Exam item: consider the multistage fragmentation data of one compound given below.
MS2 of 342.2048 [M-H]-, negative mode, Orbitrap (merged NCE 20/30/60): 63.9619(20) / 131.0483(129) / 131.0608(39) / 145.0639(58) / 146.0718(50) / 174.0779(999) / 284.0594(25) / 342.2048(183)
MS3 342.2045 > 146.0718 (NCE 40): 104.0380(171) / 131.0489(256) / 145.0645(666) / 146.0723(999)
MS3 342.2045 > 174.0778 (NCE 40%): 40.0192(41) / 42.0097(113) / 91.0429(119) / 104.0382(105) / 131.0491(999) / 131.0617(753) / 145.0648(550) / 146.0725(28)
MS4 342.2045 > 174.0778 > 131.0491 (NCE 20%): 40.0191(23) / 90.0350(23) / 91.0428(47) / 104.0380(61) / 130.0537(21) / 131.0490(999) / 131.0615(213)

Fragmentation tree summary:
C17H24N7O- -(C9H16N4O)-> C8H8N3-
C17H24N7O- -(C9H16N2O)-> C8H8N5- -(CH3N2)-> C7H5N3-
Formula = C17H25N7O
Smiles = Cc1nnnn1-c1cccc(NC(=O)NCCN2CCC(C)CC2)c1
